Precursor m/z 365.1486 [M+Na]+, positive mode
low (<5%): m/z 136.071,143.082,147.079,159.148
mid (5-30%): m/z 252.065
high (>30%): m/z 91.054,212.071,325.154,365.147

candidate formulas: C11H24ClFN6O3 (+3.3 ppm), C19H22N2O4 (+4.2 ppm), C24H22O2 (-7.6 ppm), C13H27FN2O5S (-9.0 ppm); 56 CHNOPSFCl formulas within 10 ppm
formula: C19H22N2O4
precursor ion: C19H22N2NaO4+
rdbe: 10
smiles: CC(C)N(CCC(=O)O)C(=O)c1ccc(OCc2ccccc2)nc1
instrument: Bruker timsTOF Pro 2
collision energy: stepped 20/40/60 eV
ccs: 201.4
